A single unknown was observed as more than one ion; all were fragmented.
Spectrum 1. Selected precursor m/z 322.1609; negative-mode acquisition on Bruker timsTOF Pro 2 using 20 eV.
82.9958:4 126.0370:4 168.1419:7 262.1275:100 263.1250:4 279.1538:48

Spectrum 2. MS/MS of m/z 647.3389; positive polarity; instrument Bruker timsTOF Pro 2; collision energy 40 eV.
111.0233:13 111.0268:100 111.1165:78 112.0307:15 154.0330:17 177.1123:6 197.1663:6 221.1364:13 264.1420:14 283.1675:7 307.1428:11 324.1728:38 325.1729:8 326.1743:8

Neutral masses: 323.1682 from 322.1609 as [M-H]-, 323.1658 from 647.3389 as [2M+H]+.
- Which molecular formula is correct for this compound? C16H25N3O2S
- Which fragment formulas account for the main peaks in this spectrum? from the [M-H]- precursor, 279.1538 C15H23N2OS-, 263.1250 C14H19N2OS-, 262.1275 C15H20NOS-, 168.1419 C10H18NO-, 82.9958 C4H3S-
- Which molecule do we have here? 3-(carbamoylamino)-N-(1,4-dimethylcyclohexyl)-3-(thiophen-2-yl)propanamide
- Report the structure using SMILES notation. CC1CCC(C)(NC(=O)CC(NC(N)=O)c2cccs2)CC1
